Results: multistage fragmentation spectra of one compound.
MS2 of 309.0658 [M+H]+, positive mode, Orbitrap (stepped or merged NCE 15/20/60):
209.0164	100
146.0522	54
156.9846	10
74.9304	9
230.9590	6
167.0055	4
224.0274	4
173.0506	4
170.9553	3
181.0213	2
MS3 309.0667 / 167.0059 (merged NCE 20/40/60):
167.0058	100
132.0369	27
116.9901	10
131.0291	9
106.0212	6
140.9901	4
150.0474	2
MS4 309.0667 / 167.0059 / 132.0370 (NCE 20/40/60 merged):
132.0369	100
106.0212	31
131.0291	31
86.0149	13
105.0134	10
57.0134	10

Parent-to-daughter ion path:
C12H11ClFN6O+, minus C3H6N6O gives C9H5ClF+, minus Cl gives C9H5F+
Question: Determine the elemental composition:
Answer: C12H10ClFN6O
Question: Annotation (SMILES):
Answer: Nc1nnnn1NCc1ccc(-c2ccc(F)c(Cl)c2)o1
